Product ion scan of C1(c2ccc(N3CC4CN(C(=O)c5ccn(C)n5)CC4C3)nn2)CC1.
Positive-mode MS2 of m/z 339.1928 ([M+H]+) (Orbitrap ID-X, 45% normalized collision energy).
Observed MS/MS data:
80.0494 / 0.02 C5H6N+
94.0650 / 0.02 C6H8N+
95.0603 / 0.02
109.0396 / 1.00 C5H5N2O+
121.0760 / 0.05 C7H9N2+
127.0501 / 0.28
148.0868 / 0.02 C8H10N3+
186.1026 / 0.16 C11H12N3+
229.1450 / 0.04 C13H17N4+
339.1927 / 0.38 C18H23N6O+
